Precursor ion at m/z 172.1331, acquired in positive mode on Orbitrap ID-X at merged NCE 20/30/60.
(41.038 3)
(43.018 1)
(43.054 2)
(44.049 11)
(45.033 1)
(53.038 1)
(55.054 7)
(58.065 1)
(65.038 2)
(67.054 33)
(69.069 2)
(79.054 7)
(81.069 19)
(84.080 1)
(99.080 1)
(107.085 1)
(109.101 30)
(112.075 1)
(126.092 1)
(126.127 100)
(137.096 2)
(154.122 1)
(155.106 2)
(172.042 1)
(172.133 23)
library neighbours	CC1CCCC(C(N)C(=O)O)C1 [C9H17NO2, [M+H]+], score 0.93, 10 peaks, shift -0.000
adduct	[M+H]+
formula	C9H17NO2
fragments	126.127 C8H16N+; 109.101 C8H13+; 67.054 C5H7+
rdbe	2
smiles	NC(C)(C(=O)O)C1CCCCC1
